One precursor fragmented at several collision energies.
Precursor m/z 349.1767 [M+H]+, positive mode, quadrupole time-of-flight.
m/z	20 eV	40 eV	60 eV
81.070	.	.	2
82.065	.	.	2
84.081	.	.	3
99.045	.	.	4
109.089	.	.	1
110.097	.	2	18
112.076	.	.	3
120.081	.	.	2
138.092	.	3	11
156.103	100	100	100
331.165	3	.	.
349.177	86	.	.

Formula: C18H24N2O5
Smiles: CC(C(=O)Nc1ccc2c(c1)OCCCO2)N1CCC(C(=O)O)CC1
